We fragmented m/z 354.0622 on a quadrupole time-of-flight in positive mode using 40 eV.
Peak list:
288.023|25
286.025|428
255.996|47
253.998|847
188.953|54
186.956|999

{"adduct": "[M+H]+", "formula": "C15H17BrFN3O", "smiles": "c1(Br)cc(F)cc(CN2CC(OC)CC2c2ncc[nH]2)c1", "name": "2-[(4R)-1-[(3-bromo-5-fluorophenyl)methyl]-4-methoxypyrrolidin-2-yl]-1H-imidazole"}
